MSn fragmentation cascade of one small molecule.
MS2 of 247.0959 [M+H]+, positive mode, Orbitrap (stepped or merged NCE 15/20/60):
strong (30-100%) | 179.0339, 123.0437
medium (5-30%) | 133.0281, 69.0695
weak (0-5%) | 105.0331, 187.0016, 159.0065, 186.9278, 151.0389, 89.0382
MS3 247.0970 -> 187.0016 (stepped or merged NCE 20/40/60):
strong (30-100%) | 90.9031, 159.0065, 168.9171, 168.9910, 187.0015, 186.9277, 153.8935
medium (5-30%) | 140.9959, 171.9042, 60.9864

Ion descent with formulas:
C14H15O4+ -(C4H12)-> C10H3O4+
Question: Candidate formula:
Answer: C14H14O4
Question: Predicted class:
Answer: Phenylpropanoids and polyketides / Coumarins and derivatives
Question: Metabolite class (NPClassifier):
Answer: Shikimates and Phenylpropanoids / Coumarins / Simple coumarins
Question: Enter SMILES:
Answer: CC(C)=CCOc1cc2oc(=O)ccc2cc1O
Question: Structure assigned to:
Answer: Prenyletin
